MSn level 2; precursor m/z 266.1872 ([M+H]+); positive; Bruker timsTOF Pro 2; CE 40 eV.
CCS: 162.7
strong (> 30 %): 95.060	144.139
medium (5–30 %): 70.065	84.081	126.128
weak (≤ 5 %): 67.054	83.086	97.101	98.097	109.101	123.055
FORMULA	C14H23N3O2
SMILES	Cc1cc(CC(=O)N2CCC(CO)(C(C)C)C2)n[nH]1
